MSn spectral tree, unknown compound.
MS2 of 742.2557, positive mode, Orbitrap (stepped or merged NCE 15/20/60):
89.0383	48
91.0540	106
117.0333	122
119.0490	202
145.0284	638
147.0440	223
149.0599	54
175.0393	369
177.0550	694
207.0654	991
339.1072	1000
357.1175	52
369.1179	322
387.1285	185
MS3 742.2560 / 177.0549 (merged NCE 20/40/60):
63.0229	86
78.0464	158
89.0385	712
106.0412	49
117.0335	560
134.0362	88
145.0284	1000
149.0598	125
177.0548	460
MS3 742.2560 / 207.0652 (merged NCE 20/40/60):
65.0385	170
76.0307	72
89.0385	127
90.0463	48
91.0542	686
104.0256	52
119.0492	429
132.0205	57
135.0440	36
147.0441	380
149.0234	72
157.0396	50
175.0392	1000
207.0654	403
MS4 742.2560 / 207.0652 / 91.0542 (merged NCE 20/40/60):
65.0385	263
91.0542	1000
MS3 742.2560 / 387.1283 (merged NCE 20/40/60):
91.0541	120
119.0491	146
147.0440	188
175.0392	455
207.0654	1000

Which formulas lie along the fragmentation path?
C33H44NO18+, minus C23H35NO15 gives C10H9O3+
C33H44NO18+, minus C22H33NO14 gives C11H11O4+, minus C4H4O4 gives C7H7+
C33H44NO18+, minus C16H21NO8 gives C17H23O10+
{"adduct": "[M+NH4]+", "formula": "C33H40O18", "smiles": "COc1cc(C=CC(=O)OC2C(OC(=O)C=Cc3cc(OC)c(O)c(OC)c3)OC(COC3OC(CO)C(O)C(O)C3O)C(O)C2O)ccc1O", "name": "1-Sinapoyl-2-feruloylgentiobiose", "main_family": "Brassicaceae"}
